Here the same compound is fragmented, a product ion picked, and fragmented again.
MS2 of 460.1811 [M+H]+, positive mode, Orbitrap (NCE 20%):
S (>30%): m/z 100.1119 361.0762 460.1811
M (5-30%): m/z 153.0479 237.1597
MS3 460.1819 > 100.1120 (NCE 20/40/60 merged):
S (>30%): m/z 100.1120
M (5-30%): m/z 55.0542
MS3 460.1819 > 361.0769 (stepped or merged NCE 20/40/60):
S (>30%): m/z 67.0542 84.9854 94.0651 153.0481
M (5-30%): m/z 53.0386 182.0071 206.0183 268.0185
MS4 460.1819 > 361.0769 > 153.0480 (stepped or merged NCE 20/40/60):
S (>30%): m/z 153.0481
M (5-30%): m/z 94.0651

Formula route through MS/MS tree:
C22H27FN5O3S+ -(C16H13FN4O3S)-> C6H14N+
C22H27FN5O3S+ -(C6H13N)-> C16H14FN4O3S+
Q: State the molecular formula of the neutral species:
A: C22H26FN5O3S
Q: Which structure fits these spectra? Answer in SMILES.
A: CC1CCN(C(=O)C2CCCN(C(=O)c3nnc(C(=O)Nc4ccc(F)cc4)s3)C2)CC1
